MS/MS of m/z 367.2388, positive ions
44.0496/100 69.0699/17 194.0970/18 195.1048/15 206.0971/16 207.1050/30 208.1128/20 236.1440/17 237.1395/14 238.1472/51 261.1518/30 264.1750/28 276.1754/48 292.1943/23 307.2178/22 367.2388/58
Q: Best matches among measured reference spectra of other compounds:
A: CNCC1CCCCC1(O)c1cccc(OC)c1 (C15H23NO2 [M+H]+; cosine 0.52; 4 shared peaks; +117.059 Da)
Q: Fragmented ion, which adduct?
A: [M+H]+
Q: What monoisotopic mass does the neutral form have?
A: 366.2307
Q: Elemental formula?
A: C23H30N2O2
Q: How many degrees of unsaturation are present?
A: 10
Q: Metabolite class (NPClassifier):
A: Alkaloids > Tryptophan alkaloids
Q: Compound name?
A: Fumigaclavine C
Q: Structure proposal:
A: C=CC(C)(C)c1[nH]c2cccc3c2c1CC1C3C(OC(C)=O)C(C)CN1C
Q: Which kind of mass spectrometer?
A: Orbitrap ID-X
Q: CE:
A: 45% (normalized)
